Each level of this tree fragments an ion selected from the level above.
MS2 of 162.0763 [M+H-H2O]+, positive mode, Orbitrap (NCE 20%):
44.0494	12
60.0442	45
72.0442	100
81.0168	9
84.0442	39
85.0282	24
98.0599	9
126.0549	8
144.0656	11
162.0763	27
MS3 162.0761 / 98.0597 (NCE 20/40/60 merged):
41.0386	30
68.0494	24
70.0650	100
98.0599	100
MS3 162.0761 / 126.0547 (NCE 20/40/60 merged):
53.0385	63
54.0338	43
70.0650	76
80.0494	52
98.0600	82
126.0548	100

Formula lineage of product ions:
C6H12NO4+, minus CH4O3 gives C5H8NO+
C6H12NO4+, minus H4O2 gives C6H8NO2+
Formula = C6H13NO5
Class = Organooxygen compounds / Carbohydrates and carbohydrate conjugates
Np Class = Carbohydrates > Aminosugars and aminoglycosides
Smiles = NC(C=O)C(O)C(O)C(O)CO
